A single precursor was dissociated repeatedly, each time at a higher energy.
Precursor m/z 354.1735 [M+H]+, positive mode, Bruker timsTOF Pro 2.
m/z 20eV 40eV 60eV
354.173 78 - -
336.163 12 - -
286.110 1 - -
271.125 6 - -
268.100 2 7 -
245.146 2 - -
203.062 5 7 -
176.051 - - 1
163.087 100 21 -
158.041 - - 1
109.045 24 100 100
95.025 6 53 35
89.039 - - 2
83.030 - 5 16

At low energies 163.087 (C9H11N2O+) dominates the spectrum; 109.045 (C7H6F+) does so at high energies.
1. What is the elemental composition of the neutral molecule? C19H20FN5O
2. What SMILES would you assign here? O=C(Nc1ccnn1Cc1ccc(F)cc1)c1ccn(C2CCCC2)n1
